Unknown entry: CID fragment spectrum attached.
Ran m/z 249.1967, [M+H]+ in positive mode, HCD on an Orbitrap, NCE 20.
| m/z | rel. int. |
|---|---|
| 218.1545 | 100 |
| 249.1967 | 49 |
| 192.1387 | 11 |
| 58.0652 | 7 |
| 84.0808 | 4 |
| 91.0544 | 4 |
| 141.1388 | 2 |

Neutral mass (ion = [M+H]+): 249.1967 - 1.0073 = 248.1894 Da.
Within 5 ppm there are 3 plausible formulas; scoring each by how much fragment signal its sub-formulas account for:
C15H24N2O +2.3 ppm, 100%
C12H25FN2O2 -2.3 ppm, 88%
C13H29O2P -4.4 ppm, 0%
Given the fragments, C15H24N2O is the most plausible formula (+2.3 ppm; RDBE 5).
Proposed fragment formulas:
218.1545 C14H20NO+, loss of methylamine (CH5N)
192.1387 C12H18NO+, loss of C3H7N
91.0544 C7H7+, loss of C8H18N2O; benzyl/tropylium
84.0808 C5H10N+, loss of C10H15NO; tetrahydropyridinium (piperidine type)
58.0652 C3H8N+, loss of C12H17NO
Which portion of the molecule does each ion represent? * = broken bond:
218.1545 *CCN1CCC(OCc2ccccc2)CC1
192.1387 *N1CCC(OCc2ccccc2)CC1
91.0544 *Cc1ccccc1
84.0808 *C1CCN(*)CC1
These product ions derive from CNCCN1CCC(OCc2ccccc2)CC1, molecular formula C15H24N2O.
